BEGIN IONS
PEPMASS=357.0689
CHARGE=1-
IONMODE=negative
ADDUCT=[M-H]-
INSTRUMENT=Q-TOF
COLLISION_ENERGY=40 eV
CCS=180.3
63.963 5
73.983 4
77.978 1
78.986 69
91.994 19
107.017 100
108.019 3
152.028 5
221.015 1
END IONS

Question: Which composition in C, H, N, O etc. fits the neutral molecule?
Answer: C15H19ClN2O4S
Question: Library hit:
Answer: N-[1-(2-chlorophenyl)-2-oxopiperidin-3-yl]-2-methanesulfonylpropanamide
Question: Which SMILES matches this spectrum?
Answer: CC(C(=O)NC1CCCN(c2ccccc2Cl)C1=O)S(C)(=O)=O
